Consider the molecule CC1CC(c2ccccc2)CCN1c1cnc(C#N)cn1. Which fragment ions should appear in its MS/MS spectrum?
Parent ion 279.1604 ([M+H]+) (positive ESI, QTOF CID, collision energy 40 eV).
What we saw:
77.014 4
79.030 5
91.055 32
104.025 10
105.070 3
106.040 38
115.055 8
117.070 21
121.051 4
129.070 4
131.086 9
133.051 100
